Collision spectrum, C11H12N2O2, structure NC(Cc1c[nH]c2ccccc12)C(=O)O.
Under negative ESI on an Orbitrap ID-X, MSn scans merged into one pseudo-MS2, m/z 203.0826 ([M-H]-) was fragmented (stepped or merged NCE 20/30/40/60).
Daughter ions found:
72.0085|36 (C2H2NO2-);74.0242|177 (C2H4NO2-);116.0503|999 (C8H6N-);142.0658|382 (C10H8N-);159.0922|92 (C10H11N2-);203.0821|301 (C11H11N2O2-)
